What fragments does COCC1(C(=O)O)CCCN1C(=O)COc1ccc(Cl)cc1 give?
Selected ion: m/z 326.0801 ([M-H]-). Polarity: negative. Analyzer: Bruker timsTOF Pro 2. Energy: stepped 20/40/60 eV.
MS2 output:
80.050/2%
82.066/5%
126.996/100%
166.990/11%
326.077/4%
Collision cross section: 175.5
